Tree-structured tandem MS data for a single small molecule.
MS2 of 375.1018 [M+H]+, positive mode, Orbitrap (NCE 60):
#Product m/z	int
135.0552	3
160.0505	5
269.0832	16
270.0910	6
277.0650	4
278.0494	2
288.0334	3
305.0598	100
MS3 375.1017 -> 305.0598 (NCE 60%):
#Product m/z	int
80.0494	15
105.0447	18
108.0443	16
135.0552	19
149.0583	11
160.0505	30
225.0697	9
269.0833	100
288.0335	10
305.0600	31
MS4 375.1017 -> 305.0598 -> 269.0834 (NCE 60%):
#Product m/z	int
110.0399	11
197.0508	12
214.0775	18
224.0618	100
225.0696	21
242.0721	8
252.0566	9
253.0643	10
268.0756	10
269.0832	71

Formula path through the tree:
C18H17ClFN4O2+ -(C4H6O)-> C14H11ClFN4O+ -(ClH)-> C14H10FN4O+
Question: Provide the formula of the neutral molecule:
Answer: C18H16ClFN4O2
Question: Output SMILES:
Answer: Nc1cc2c(Nc3ccc(F)c(Cl)c3)ncnc2cc1OC1CCOC1
